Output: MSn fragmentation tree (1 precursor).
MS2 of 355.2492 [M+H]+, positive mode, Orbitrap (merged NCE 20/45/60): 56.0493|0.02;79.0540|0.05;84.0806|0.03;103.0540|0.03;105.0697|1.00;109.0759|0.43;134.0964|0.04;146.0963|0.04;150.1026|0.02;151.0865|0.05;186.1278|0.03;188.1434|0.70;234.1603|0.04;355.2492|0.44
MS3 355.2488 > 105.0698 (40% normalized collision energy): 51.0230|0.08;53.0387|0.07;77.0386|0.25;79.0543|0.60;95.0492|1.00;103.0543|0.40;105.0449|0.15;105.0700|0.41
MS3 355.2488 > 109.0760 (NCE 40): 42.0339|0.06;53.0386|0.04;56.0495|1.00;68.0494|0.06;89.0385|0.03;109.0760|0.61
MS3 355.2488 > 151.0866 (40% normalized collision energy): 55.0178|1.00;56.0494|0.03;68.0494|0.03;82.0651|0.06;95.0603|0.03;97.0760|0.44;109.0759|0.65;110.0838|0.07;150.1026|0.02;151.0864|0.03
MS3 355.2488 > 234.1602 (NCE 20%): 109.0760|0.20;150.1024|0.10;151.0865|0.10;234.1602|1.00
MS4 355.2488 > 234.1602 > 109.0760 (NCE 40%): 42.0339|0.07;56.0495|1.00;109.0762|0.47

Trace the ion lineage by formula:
C21H31N4O+ -(C13H22N4O)-> C8H9+
C21H31N4O+ -(C15H22N2O)-> C6H9N2+
C21H31N4O+ -(C13H20N2)-> C8H11N2O+
C21H31N4O+ -(C8H11N)-> C13H20N3O+ -(C7H11NO)-> C6H9N2+
FORMULA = C21H30N4O
SMILES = Cc1c(CCC(=O)NC2CCN(CCc3ccccc3)CC2)cnn1C
